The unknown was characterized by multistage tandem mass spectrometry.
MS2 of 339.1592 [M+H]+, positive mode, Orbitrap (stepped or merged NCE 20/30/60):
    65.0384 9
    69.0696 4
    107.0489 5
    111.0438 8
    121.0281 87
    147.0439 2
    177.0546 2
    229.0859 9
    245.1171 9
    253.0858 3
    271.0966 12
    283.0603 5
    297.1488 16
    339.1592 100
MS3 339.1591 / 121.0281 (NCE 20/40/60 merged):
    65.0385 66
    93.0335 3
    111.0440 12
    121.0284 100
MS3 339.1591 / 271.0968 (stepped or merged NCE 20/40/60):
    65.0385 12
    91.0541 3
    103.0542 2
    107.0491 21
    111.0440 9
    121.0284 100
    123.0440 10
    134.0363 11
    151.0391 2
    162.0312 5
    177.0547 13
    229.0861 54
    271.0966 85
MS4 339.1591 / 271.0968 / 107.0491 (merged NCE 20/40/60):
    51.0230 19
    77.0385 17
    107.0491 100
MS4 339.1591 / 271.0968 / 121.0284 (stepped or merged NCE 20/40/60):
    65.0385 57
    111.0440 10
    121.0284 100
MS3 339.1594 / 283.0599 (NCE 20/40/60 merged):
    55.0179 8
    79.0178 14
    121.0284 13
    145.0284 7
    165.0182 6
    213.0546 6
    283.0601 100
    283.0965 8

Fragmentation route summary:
C21H23O4+, minus C14H18O2 gives C7H5O2+
C21H23O4+, minus C5H8 gives C16H15O4+, minus C9H8O3 gives C7H7O+
C21H23O4+, minus C5H8 gives C16H15O4+, minus C9H10O2 gives C7H5O2+
{"formula": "C21H22O4", "class": "Phenylpropanoids and polyketides > Linear 1,3-diarylpropanoids > Chalcones and dihydrochalcones", "smiles": "C=CC(C)(C)c1cc(C=CC(=O)c2ccc(OC)cc2)c(O)cc1O"}
